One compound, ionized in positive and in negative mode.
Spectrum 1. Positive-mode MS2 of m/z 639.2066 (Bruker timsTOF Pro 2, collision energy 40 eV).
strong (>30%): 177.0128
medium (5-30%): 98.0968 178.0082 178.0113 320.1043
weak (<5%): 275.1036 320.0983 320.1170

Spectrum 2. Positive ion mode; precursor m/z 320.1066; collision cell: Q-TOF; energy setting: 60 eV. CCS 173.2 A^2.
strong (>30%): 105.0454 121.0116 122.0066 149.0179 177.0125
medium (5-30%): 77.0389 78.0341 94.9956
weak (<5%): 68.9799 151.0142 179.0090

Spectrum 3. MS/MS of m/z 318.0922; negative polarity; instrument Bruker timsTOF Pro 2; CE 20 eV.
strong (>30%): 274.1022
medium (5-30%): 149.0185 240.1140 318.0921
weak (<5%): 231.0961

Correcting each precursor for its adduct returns 319.0997 from 639.2066 as [2M+H]+, 319.0993 from 320.1066 as [M+H]+, 319.0995 from 318.0922 as [M-H]-.
FORMULA: C15H17N3O3S
FRAGMENTS: from the [M+H]+ precursor, 177.0125 C8H5N2OS+; 149.0179 C7H5N2S+; 122.0066 C6H4NS+; 78.0341 C5H4N+; 77.0389 C6H5+
SMILES: CC1CCN(C(=O)c2ccc(-c3cc[nH]n3)s2)C(C(=O)O)C1
